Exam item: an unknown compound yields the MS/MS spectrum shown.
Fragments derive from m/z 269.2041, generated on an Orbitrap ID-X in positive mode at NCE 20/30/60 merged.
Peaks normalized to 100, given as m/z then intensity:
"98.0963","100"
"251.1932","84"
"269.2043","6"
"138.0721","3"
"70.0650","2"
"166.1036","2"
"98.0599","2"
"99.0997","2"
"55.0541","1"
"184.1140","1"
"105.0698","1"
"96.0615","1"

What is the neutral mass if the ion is [M+H-H2O]+? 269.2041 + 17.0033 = 286.2074 Da.
Allowing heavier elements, C13H27BN2O4 fits at +3.5 ppm (RDBE 2).
Observed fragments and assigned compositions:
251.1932 C13H24BN2O2+, loss of water (H2O)
98.0963 C6H12N+, loss of C7H14BNO3
Output: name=Arginase inhibitor 1; formula=C13H27BN2O4; smiles=NC(CCCCB(O)O)(CCN1CCCCC1)C(=O)O
